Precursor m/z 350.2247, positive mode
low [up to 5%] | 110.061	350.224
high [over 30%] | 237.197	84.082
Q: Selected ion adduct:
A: [M+H]+
Q: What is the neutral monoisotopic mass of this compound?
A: 349.2166
Q: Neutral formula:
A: C19H28FN3O2
Q: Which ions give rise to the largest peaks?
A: 84.082 C5H10N+
Q: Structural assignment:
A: CC1CCCC(CNC(=O)N2CCC(Oc3ncccc3F)CC2)C1
Q: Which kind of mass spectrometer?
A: Bruker timsTOF Pro 2
Q: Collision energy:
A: 20 eV
Q: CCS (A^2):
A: 182.5
